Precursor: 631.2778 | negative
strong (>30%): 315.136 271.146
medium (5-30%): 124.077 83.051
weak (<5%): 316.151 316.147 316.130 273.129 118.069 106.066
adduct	[2M-H]-
formula	C17H20N2O4
fragments	315.136 C17H19N2O4-; 271.146 C16H19N2O2-; 124.077 C7H10NO-
smiles	Cc1cc(CNC(=O)C(C)c2c(C)noc2C)ccc1C(=O)O
instrument	Bruker timsTOF Pro 2
collision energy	40 eV
ccs	247.6
